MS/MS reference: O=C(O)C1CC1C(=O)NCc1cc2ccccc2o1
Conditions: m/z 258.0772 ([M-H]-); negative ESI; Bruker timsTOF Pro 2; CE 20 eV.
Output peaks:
108.045,22 (C6H6NO-)
117.034,76 (C8H5O-)
146.061,80 (C9H8NO-)
214.087,999 (C13H12NO2-)
240.067,32 (C14H10NO3-)
258.077,270 (C14H12NO4-)
CCS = 164.2
